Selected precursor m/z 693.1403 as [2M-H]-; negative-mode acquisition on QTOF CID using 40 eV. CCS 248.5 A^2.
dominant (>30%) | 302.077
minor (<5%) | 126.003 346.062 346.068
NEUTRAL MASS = 347.0740
FORMULA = C16H14FN3O3S
SMILES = Cn1c(CCNC(=O)c2ccc(C(=O)O)s2)nc2c(F)cccc21
